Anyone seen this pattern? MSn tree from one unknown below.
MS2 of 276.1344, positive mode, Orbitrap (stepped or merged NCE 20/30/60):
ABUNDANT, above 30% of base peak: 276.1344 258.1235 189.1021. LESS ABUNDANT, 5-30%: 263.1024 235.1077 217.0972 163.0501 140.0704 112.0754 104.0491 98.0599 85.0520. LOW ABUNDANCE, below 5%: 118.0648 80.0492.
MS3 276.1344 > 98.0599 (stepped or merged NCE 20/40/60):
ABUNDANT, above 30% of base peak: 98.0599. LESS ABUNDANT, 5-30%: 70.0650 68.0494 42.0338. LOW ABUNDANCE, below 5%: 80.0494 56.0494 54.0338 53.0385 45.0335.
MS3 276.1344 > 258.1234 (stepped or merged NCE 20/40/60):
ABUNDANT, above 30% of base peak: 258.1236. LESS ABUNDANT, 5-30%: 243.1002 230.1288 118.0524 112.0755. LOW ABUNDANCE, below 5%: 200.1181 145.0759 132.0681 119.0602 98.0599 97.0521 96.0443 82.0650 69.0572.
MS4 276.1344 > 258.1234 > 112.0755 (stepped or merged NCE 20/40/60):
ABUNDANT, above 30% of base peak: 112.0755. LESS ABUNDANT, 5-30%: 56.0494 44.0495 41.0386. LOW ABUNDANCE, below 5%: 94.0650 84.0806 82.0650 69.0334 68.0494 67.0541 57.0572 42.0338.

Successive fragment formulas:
C14H18N3O3+ -(C9H10N2O2)-> C5H8NO+
C14H18N3O3+ -(H2O)-> C14H16N3O2+ -(C8H6N2O)-> C6H10NO+
Which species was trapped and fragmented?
[M+H]+
Empirical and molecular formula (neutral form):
C14H17N3O3
Structure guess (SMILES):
CNC(=O)c1ccc(C(=O)N2CCOCC23CC3)cn1
